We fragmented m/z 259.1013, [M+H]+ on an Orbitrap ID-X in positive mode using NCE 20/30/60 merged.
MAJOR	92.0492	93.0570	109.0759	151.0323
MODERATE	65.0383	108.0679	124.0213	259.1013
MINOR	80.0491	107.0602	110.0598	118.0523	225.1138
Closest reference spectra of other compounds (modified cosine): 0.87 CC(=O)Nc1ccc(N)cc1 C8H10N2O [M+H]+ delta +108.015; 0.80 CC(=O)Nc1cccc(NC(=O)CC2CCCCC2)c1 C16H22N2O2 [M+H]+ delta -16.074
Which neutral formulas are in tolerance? C13H14N4S (+0.4 ppm), C12H16ClFN2O (+2.0 ppm), C9H17ClF2N2O2 (-2.5 ppm), C10H15FN4OS (-4.0 ppm); 12 CHNOPSFCl formulas within 5 ppm
What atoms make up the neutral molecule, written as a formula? C13H14N4S
Which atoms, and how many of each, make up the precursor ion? C13H15N4S+
SMILES: Nc1ccc(N=C(S)Nc2ccc(N)cc2)cc1
Identified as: 1,3-bis(4-aminophenyl)thiourea
